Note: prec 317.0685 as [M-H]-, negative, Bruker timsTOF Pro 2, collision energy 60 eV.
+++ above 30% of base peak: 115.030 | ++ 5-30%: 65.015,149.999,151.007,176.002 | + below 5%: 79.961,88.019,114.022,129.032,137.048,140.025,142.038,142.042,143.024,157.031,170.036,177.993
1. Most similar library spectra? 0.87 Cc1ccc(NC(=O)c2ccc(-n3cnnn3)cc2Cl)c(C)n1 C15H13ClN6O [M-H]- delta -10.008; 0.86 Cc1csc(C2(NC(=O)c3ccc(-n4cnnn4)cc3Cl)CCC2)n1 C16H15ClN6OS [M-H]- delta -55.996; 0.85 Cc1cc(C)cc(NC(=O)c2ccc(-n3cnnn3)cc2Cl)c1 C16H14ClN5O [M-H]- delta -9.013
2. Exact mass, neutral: 318.0744
3. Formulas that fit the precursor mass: C12H19ClF3O2P (-1.7 ppm), C15H12F2N4S (+2.2 ppm), C12H11ClN8O (+4.2 ppm); 76 CHNOPSFCl formulas within 10 ppm
4. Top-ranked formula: C12H11ClN8O
5. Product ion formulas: 65.015 C3HN2-
6. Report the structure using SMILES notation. n1nncn1-c1ccc(C(=O)NCc2nncn2C)c(Cl)c1
